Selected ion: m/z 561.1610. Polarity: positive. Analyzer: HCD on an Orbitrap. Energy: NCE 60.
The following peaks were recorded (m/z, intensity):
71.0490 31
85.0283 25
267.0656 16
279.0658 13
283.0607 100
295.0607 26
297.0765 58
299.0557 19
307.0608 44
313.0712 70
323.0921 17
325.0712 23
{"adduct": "[M+H]+", "formula": "C27H28O13", "groups": "ketone; phenol; alcohol; glycoside; benzene ring", "smiles": "CC1OC(c2c(O)cc3oc(-c4ccc(O)cc4)cc(=O)c3c2O)C(OC2OC(C)C(O)C(O)C2O)C(O)C1=O"}
